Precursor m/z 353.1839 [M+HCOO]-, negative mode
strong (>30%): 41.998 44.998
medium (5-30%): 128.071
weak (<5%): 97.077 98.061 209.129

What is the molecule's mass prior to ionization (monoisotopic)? 308.1848. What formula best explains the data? C15H24N4O3. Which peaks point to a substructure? 41.998 = cyanate. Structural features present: urea; piperidine. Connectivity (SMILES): CCNC(=O)N1CCCCC1c1nnc(C2CCOCC2)o1. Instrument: Orbitrap ID-X. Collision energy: NCE 60%.
